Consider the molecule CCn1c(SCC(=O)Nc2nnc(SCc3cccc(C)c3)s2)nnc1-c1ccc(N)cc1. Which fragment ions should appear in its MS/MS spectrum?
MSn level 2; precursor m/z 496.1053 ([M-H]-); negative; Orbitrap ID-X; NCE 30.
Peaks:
57.9752:3 <CNS->;112.9809:4 <C3HN2OS->;130.9610:100 <C2HN3S2->;170.9556:2 <C4HN3OS2->;171.9638:6 <C4H2N3OS2->;301.0868:23;391.0342:22 <C14H13N7OS3->.
